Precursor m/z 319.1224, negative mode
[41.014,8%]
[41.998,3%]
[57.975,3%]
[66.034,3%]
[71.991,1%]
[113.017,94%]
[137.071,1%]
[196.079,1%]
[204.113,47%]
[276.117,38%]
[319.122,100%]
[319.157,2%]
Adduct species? [M-H]-
Best-fit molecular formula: C15H20N4O2S
What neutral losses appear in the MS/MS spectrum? CHNO (isocyanic acid) to 276.117
Diagnostic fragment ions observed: 41.998 = cyanate
Give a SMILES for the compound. CC(C)CC(C(=O)Nc1nc(CC(N)=O)cs1)n1cccc1
Which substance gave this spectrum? N-[4-(2-amino-2-oxoethyl)-1,3-thiazol-2-yl]-4-methyl-2-(1H-pyrrol-1-yl)pentanamide
MS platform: Orbitrap ID-X
Energy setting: stepped or merged NCE 20/45/60
